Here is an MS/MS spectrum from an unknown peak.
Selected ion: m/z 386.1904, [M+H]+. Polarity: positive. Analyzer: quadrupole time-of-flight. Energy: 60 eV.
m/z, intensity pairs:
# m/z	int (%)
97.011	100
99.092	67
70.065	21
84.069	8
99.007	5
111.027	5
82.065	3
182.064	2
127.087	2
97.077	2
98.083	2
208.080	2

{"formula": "C21H27N3O2S", "groups": "amide, tertiary amine, benzene ring, piperazine, thiophene", "smiles": "Cc1cccc(C)c1NC(=O)CN1CCN(C(=O)CCc2cccs2)CC1"}
